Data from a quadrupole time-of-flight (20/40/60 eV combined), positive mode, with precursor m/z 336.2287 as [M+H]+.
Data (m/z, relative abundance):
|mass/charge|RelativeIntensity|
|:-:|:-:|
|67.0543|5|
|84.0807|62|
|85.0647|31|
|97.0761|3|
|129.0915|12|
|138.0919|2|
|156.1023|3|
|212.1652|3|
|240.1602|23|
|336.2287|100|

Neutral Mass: 335.2209
Precursor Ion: C18H30N3O3+
Fragments: 240.1602 C13H22NO3+; 85.0647 C5H9O+; 84.0807 C5H10N+
Diagnostic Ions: 84.0807 = tetrahydropyridinium (piperidine type)
Formula: C18H29N3O3
Rdbe: 6
Groups: amide, piperidine, imidazole
Name: 1-[3-(2-ethyl-1H-imidazol-1-yl)piperidin-1-yl]-2-[(oxolan-2-yl)methoxy]propan-1-one
Smiles: n1ccn(C2CCCN(C(=O)C(C)OCC3CCCO3)C2)c1CC
